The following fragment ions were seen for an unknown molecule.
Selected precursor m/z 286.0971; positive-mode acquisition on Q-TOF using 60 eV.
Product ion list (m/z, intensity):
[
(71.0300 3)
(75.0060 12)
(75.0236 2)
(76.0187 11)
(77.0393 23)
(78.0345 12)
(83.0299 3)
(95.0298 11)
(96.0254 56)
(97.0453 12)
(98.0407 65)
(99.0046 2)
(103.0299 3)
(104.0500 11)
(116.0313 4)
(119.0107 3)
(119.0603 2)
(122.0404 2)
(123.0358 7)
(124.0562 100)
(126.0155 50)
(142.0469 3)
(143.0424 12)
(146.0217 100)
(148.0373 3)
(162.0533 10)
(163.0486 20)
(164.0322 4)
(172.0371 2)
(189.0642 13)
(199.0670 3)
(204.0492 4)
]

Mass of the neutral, [M+H]+ basis: 286.0971 - 1.0073 = 285.0898 Da
For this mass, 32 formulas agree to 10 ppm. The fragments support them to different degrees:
C8H9F2N9O 0.0 ppm, 96%
C13H11F4N3 +3.2 ppm, 97%
C11H8FN9 +4.0 ppm, 83%
Top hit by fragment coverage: C13H11F4N3 [+3.2 ppm, RDBE 8]
How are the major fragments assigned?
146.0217 C6H3F3N+, loss of C7H9FN2
126.0155 C6H2F2N+, loss of C7H10F2N2
124.0562 C7H7FN+, loss of C6H5F3N2
98.0407 C5H5FN+, loss of C8H7F3N2
96.0254 C5H3FN+, loss of C8H9F3N2
Substructure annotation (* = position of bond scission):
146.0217 *c1ccc(C(F)(F)F)cn1
124.0562 *C(C)c1cncc(F)c1
98.0407 *c1cncc(F)c1
96.0254 *c1cncc(F)c1
The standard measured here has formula C13H11F4N3 and structure CC(Nc1ccc(C(F)(F)F)cn1)c1cncc(F)c1.
